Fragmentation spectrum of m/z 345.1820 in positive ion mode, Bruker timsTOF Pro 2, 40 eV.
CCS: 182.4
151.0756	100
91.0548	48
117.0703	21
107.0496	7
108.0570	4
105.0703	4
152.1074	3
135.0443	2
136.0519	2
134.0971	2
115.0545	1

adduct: [M+H]+
neutral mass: 344.1736
formula: C19H24N2O4
precursor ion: C19H25N2O4+
fragments: 152.1074 C9H14NO+; 151.0756 C9H11O2+; 117.0703 C9H9+; 108.0570 C7H8O+; 107.0496 C7H7O+; 105.0703 C8H9+; 91.0548 C7H7+
diagnostic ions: 107.0496 = hydroxybenzyl; 91.0548 = benzyl/tropylium
smiles: COc1ccc(CNC(=O)NC(CO)Cc2ccccc2)cc1OC
